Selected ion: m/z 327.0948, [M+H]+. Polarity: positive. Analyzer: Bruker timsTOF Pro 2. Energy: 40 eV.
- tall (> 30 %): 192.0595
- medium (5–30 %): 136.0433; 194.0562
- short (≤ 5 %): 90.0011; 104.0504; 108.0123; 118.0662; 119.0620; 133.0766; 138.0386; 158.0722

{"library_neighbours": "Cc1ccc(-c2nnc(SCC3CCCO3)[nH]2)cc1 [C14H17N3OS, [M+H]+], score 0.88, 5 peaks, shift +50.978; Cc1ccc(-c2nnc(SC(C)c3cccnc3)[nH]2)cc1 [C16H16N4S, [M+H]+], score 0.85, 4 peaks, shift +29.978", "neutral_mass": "326.0871", "formula": "C13H18N4O2S2", "fragments": "192.0595 C9H10N3S+, 158.0722 C9H8N3+, 136.0433 C4H10NO2S+", "smiles": "CCS(=O)(=O)NCCSc1nnc(-c2ccccc2)n1C", "name": "N-{2-[(4-methyl-5-phenyl-4H-1,2,4-triazol-3-yl)sulfanyl]ethyl}ethane-1-sulfonamide"}
